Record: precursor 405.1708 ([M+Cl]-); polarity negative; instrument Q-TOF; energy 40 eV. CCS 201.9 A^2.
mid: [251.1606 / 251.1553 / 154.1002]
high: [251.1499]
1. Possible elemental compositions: C20H26N4O3 (+2.5 ppm), C14H27N8O2P (+5.2 ppm), C20H29ClF2N2 (+7.2 ppm); 55 CHNOPSFCl formulas within 10 ppm
2. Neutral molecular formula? C20H26N4O3
3. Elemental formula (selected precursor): C20H26ClN4O3-
4. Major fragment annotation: 251.1499 C12H19N4O2-, 154.1002 C7H12N3O-
5. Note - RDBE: 10
6. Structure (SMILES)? COCCc1cc(NC(=O)C2CCCN2C(=O)Cc2ccccc2)n(C)n1
